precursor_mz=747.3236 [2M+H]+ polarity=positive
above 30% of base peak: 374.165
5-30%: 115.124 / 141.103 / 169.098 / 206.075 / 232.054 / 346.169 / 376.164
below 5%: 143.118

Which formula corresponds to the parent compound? C18H23N5O2S. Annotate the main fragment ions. 374.165 C18H24N5O2S+; 232.054 C11H10N3OS+; 206.075 C10H12N3S+; 141.103 C7H13N2O+; 115.124 C6H15N2+. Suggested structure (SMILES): Cc1cc(C)cc(-c2nnc(NC(=O)N3CCNC(=O)C3C(C)C)s2)c1. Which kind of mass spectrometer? Bruker timsTOF Pro 2. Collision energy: 20/40/60 eV combined. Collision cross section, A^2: 284.2.
